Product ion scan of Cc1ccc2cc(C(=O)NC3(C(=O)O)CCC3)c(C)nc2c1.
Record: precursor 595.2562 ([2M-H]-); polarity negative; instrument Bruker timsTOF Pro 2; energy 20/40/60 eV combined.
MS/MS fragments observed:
mz;Abundance;Annotation
156.082;124;C11H10N-
210.080;22;C13H10N2O-
225.103;149;C14H13N2O-
253.134;143;C16H17N2O-
269.093;29;C15H13N2O3-
297.124;999;C17H17N2O3-
Ion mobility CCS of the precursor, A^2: 242.9
